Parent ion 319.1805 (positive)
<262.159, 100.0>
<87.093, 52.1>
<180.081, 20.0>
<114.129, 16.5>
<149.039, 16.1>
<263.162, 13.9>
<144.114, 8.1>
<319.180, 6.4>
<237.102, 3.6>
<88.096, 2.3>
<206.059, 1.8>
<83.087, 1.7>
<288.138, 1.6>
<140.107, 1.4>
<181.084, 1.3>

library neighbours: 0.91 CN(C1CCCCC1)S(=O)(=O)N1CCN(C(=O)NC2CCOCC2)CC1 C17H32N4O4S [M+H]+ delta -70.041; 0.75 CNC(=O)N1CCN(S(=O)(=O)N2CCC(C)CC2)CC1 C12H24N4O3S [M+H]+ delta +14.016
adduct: [M+H]+
formula: C13H26N4O3S
fragments: 262.159 C11H24N3O2S+; 114.129 C7H16N+; 87.093 C4H11N2+
name: 4-[cyclohexyl(methyl)sulfamoyl]-N-methylpiperazine-1-carboxamide
smiles: CN(C1CCCCC1)S(=O)(=O)N1CCN(C(=O)NC)CC1
instrument: Bruker timsTOF Pro 2
collision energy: 20 eV
ccs: 171.4
